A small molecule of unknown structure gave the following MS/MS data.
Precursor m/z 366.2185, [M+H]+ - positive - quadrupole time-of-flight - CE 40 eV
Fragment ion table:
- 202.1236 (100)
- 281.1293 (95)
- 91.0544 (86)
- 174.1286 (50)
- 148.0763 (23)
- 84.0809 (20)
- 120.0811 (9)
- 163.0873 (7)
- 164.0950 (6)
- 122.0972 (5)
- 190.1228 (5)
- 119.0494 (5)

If [M+H]+ is correct, the neutral compound is 366.2185 - 1.0073 = 365.2112 Da.
Taking C22H27N3O2 from the 34 candidates at 10 ppm (+2.5 ppm error, RDBE 11).
Assigned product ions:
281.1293 C17H17N2O2+, loss of piperidine (C5H11N)
202.1236 C13H16NO+, loss of C9H12N2O
174.1286 C12H16N+, loss of C10H12N2O2
164.0950 C9H12N2O+, loss of C13H16NO
163.0873 C9H11N2O+, loss of C13H17NO
148.0763 C9H10NO+, loss of C13H18N2O
120.0811 C8H10N+, loss of C14H18N2O2
91.0544 C7H7+, loss of C15H21N3O2; benzyl/tropylium
84.0809 C5H10N+, loss of C17H18N2O2; tetrahydropyridinium (piperidine type)
Fragment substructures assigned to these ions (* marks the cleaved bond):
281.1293 *C(=O)c1ccc(CNC(=O)c2cccc(N(C)C)c2)cc1
202.1236 *Cc1ccc(C(=O)N2CCCCC2)cc1
164.0950 *NC(=O)c1cccc(N(C)C)c1
163.0873 *NC(=O)c1cccc(N(C)C)c1
Solution: 3-(dimethylamino)-N-{[4-(piperidine-1-carbonyl)phenyl]methyl}benzamide (C22H27N3O2), SMILES O=C(c1ccc(CNC(=O)c2cccc(N(C)C)c2)cc1)N1CCCCC1.
